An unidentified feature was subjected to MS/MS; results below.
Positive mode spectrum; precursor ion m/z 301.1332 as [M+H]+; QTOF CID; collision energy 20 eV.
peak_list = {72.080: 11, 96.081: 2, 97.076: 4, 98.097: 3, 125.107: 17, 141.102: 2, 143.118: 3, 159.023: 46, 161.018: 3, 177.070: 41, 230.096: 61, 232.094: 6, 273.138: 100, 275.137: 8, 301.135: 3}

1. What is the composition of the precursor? C12H21N4O3S+
2. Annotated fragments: 273.138 C11H21N4O2S+; 230.096 C9H16N3O2S+; 159.023 C5H7N2O2S+
3. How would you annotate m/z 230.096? C9H16N3O2S+
4. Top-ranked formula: C12H20N4O3S
5. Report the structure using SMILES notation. CCC1C(=O)NCCCN1S(=O)(=O)c1c(C)n[nH]c1C
